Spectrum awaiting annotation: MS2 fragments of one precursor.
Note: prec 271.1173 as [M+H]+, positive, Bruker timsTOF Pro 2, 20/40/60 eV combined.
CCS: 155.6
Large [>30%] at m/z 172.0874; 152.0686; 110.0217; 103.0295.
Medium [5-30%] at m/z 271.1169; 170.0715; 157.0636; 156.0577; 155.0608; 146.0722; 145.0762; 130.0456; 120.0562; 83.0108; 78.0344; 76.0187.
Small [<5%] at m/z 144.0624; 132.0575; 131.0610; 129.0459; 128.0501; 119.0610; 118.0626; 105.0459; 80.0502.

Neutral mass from [M+H]+: 271.1173 - 1.0073 = 270.1100 Da.
23 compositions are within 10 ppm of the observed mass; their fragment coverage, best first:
C12H13F3N4 +2.9 ppm, 94%
C10H10N10 +3.8 ppm, 88%
C14H14N4O2 -6.1 ppm, 81%
C9H14F4N4O -1.3 ppm, 75%
C7H19N4O5P +2.7 ppm, 71%
No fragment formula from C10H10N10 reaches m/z 83.0108, yet C12H13F3N4 explains it as C2H2F3+.
Preferred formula C12H13F3N4 -- +2.9 ppm, RDBE 7, strongest fragment support.
The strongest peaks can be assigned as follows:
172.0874 C10H10N3+, loss of C2H4F3N
152.0686 C6H9F3N+, loss of C6H5N3
146.0722 C8H8N3+, loss of C4H6F3N
145.0762 C9H9N2+, loss of C3H5F3N2
110.0217 C3H3F3N+, loss of C9H11N3
103.0295 C6H3N2+, loss of C6H11F3N2
83.0108 C2H2F3+, loss of C10H12N4
Fragment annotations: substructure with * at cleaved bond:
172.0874 *C1CC(Nc2ncccc2C#N)C1
152.0686 *C1CC(NCC(F)(F)F)C1
145.0762 *c1cccnc1NC1CC(*)C1
110.0217 *C(*)NCC(F)(F)F
Note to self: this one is N#Cc1cccnc1NC1CC(NCC(F)(F)F)C1, C12H13F3N4.
